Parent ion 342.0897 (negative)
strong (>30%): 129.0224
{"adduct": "[M-H]-", "formula": "C14H19Cl2N5O", "fragments": "129.0224 C5H6ClN2-", "groups": "amide, pyrazole, aryl chloride", "smiles": "Cc1nn(CCNC(=O)Cn2nc(C)c(Cl)c2C)c(C)c1Cl", "instrument": "Bruker timsTOF Pro 2", "collision_energy": "60 eV", "ccs": "183.3"}
